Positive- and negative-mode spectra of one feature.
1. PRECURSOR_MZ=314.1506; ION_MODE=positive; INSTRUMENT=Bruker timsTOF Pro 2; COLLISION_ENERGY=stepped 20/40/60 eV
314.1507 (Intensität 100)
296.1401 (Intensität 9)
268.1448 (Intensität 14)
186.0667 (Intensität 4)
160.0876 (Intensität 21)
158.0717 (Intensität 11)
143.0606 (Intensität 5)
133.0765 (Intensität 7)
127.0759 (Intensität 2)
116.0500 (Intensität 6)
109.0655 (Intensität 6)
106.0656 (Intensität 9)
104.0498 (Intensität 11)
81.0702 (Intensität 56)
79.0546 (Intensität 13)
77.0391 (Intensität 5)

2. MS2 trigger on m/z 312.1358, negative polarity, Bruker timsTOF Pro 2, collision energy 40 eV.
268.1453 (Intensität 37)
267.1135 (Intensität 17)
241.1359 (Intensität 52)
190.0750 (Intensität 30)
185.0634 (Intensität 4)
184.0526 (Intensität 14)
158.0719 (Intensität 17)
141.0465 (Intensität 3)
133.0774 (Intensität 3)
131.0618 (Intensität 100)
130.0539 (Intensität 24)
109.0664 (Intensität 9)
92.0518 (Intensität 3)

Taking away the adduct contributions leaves 313.1433 from 314.1506 as [M+H]+; 313.1431 from 312.1358 as [M-H]-.
Q: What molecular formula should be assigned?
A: C17H19N3O3
Q: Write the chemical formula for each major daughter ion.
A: from the [M+H]+ precursor, 268.1448 C16H18N3O+; 160.0876 C9H10N3+; 104.0498 C7H6N+; 81.0702 C6H9+; 79.0546 C6H7+
Q: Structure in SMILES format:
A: O=C(O)C1CCCC(C(=O)Nc2cnn(-c3ccccc3)c2)C1
